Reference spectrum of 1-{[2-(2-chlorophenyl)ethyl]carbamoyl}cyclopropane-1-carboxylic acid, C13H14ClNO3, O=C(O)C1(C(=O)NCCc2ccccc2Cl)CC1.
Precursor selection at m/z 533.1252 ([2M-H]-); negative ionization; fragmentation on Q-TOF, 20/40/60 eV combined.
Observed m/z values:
<peaks>
#1 266.059 = 100
#2 125.016 = 6
#3 84.046 = 18
</peaks>
Ion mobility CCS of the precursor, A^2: 222.5
